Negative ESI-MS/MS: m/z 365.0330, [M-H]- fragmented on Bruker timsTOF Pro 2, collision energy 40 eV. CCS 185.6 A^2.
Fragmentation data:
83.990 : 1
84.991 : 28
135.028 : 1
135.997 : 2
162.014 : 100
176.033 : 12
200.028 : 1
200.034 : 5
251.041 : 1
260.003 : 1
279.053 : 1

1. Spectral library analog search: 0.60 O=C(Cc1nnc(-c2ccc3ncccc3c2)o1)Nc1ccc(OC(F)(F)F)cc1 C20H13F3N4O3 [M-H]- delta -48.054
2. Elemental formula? C15H9F3N4O2S
3. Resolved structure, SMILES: O=C(Nc1cccc(OC(F)(F)F)c1)c1csc(-c2ncccn2)n1
